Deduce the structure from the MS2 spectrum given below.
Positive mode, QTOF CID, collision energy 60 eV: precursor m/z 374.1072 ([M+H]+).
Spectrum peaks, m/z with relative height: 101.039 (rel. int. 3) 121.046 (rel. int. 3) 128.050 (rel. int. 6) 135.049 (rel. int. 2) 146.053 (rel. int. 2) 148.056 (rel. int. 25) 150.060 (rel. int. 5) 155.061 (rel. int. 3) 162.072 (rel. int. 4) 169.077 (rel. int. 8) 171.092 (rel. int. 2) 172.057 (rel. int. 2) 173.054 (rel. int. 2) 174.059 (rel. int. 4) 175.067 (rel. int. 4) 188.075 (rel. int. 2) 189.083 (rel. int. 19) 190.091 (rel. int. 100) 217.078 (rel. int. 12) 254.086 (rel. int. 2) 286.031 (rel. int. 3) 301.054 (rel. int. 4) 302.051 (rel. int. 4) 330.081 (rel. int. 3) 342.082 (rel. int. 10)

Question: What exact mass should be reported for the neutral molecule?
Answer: 373.0993
Question: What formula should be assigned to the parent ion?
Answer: C19H18ClFN3O2+
Question: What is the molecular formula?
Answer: C19H17ClFN3O2
Question: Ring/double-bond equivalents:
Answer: 12
Question: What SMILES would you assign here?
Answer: n1(-c2ccc(C(=O)Nc3cc(Cl)ccc3OC)cc2F)nc(C)cc1C
Question: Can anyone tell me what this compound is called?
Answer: N-(5-chloro-2-methoxyphenyl)-4-(3,5-dimethyl-1H-pyrazol-1-yl)-3-fluorobenzamide
